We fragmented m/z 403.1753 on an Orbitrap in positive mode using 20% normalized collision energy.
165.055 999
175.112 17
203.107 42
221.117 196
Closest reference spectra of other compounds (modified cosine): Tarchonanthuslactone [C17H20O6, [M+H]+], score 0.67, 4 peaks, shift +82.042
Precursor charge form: [M+H]+
If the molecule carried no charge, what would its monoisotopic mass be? 402.1679
Formula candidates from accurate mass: C22H26O7 (+0.4 ppm), C16H27N4O6P (+3.0 ppm), C19H26N6S2 (+4.9 ppm); 64 CHNOPSFCl formulas within 5 ppm
Suggest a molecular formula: C22H26O7
Main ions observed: 221.117 C13H17O3+; 203.107 C13H15O2+; 165.055 C9H9O3+
Give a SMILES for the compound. CCCC1=CC2=C(CO1)C(=O)C(C)(O)C(OC(=O)c1c(C)cc(OC)cc1O)C2
